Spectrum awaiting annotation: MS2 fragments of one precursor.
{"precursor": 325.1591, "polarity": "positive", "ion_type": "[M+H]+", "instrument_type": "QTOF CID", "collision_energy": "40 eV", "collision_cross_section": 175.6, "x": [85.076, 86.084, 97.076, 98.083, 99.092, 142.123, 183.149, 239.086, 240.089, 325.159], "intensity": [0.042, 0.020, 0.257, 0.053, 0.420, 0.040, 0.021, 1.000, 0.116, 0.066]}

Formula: C16H24N2O3S
Smiles: O=S(=O)(c1ccccc1)N1CCN(CCC2CCCO2)CC1
